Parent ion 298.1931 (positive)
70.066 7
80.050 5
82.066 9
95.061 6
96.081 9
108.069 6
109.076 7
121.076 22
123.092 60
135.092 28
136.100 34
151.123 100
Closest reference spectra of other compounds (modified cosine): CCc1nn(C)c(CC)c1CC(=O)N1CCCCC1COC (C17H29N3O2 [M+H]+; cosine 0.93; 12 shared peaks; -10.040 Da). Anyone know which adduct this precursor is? [M+H]+. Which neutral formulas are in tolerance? C8H24FN9S (-0.4 ppm), C15H24FN3O2 (+1.9 ppm), C12H28FN3O2S (-9.4 ppm); 13 CHNOPSFCl formulas within 10 ppm. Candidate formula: C15H24FN3O2. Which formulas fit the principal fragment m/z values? 151.123 C9H15N2+, 136.100 C8H12N2+, 135.092 C8H11N2+, 123.092 C7H11N2+, 121.076 C7H9N2+. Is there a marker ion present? 70.066 = pyrrolinium (proline/pyrrolidine immonium). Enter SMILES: C(=O)(Cc1c(CC)nn(C)c1CC)N1CC(F)CC1CO. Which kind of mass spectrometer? Bruker timsTOF Pro 2. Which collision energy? 60 eV. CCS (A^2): 172.7.
